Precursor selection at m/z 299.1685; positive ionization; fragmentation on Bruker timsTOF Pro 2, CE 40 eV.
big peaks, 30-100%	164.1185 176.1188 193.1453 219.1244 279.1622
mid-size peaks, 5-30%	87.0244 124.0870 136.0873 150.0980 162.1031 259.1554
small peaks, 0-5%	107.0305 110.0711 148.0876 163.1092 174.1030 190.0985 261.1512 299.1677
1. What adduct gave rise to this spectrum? [M+H]+
2. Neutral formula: C14H20F2N4O
3. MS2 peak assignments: 279.1622 C14H20FN4O+; 259.1554 C14H19N4O+; 219.1244 C11H15N4O+; 193.1453 C10H17N4+; 164.1185 C9H14N3+; 136.0873 C7H10N3+; 124.0870 C6H10N3+; 87.0244 C4H4FO+
4. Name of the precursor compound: 3,3-difluoro-1-(3-{5H,6H,7H-pyrrolo[2,1-c][1,2,4]triazol-3-yl}piperidin-1-yl)butan-1-one
5. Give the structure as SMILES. CC(F)(F)CC(=O)N1CCCC(c2nnc3n2CCC3)C1
